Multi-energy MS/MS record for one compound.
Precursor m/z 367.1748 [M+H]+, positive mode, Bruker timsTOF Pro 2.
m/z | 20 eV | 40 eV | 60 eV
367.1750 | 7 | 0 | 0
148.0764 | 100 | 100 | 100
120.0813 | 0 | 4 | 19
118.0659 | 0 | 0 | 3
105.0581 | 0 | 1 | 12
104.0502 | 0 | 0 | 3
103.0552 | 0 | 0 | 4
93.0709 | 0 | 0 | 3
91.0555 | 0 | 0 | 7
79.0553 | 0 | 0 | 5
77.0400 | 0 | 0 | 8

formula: C18H21F3N4O
smiles: CN(C)c1ccc(C(=O)N2CCCC(c3ncc(C(F)(F)F)[nH]3)C2)cc1
